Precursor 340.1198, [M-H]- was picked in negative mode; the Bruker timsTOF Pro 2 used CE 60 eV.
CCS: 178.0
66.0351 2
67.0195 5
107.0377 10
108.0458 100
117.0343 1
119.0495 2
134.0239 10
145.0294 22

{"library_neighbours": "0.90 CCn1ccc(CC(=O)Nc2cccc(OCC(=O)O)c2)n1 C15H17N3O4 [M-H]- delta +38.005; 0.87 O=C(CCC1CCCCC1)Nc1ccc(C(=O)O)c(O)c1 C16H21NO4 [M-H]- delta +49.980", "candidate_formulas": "C19H19NO5 (+2.2 ppm), C13H20N5O4P (+5.2 ppm), C14H23Cl2F2N3 (+9.9 ppm); 58 CHNOPSFCl formulas within 10 ppm", "formula": "C19H19NO5", "smiles": "O=C(O)COc1cccc(NC(=O)Cc2ccc3c(c2)CCCO3)c1"}
